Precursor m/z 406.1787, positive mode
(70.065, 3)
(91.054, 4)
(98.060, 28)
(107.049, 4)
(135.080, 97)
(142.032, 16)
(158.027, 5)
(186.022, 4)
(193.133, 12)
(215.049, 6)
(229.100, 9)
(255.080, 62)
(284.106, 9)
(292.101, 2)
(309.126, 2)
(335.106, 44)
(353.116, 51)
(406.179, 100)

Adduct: [M+H]+
Which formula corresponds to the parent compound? C20H27N3O4S
Can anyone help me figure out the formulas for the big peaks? 335.106 C16H19N2O4S+, 255.080 C11H15N2O3S+, 142.032 C6H8NOS+, 135.080 C9H11O+, 98.060 C5H8NO+
Functional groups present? amide, sulfonamide, benzene ring, pyrrolidine
Connectivity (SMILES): CCOc1ccc(CNS(=O)(=O)c2cc(C(=O)N3CCCC3)n(C)c2C)cc1
So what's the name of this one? N-[(4-ETHOXYPHENYL)METHYL]-1,2-DIMETHYL-5-(PYRROLIDINE-1-CARBONYL)-1H-PYRROLE-3-SULFONAMIDE
Instrument: Orbitrap ID-X
Energy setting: NCE 20
